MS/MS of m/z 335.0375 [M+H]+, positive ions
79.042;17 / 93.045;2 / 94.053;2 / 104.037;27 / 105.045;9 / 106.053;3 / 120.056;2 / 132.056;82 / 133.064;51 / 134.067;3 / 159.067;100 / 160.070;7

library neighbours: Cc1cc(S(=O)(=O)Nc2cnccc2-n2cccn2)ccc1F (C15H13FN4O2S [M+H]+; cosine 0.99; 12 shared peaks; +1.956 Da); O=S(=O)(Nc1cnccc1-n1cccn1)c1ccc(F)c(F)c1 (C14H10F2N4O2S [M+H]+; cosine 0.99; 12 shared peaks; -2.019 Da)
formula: C14H11ClN4O2S
fragments: 159.067 C8H7N4+, 79.042 C5H5N+
smiles: O=S(=O)(Nc1cnccc1-n1cccn1)c1cccc(Cl)c1
instrument: Bruker timsTOF Pro 2
collision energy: 60 eV
ccs: 172.5
